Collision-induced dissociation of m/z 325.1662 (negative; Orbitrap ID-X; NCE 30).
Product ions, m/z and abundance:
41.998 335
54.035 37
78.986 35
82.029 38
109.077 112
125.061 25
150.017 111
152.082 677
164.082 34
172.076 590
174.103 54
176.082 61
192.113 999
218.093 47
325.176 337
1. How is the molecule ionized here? [M-H]-
2. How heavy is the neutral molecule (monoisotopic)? 326.1743
3. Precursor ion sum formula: C18H21N4O2-
4. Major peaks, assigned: 218.093 C11H12N3O2-; 192.113 C10H14N3O-; 176.082 C9H10N3O-; 174.103 C10H12N3-; 172.076 C11H10NO-; 152.082 C7H10N3O-; 109.077 C6H9N2-; 41.998 CNO-
5. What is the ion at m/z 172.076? C11H10NO-
6. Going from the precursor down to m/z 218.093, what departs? C7H9N
7. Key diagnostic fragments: 41.998 = cyanate
8. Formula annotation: C18H22N4O2
9. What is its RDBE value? 10
10. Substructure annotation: amide, lactam, benzene ring, pyrazole
11. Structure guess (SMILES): CCc1nn(C)cc1C(=O)NC1CCC(=O)NC1c1ccccc1
